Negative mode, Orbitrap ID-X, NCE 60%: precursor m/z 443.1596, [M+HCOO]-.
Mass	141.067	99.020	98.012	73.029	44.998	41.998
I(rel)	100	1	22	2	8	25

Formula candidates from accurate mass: C18H27FN4OS2 (+0.9 ppm), C19H27ClN2O5 (+1.4 ppm), C16H29F2N2O3PS (+2.4 ppm), C11H24F2N10S2 (+4.8 ppm); 58 CHNOPSFCl formulas within 5 ppm
What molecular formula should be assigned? C19H27ClN2O5
Ion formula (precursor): C20H28ClN2O7-
What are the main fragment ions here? 141.067 C6H9N2O2-; 44.998 CHO2-; 41.998 CNO-
What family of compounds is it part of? Peptidomimetics / Hybrid peptides
In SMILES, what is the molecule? COC(=O)CC(NC(=O)C(NC(=O)OC(C)C)C(C)C)c1ccc(Cl)cc1
What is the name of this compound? (S,S)-Valifenalate
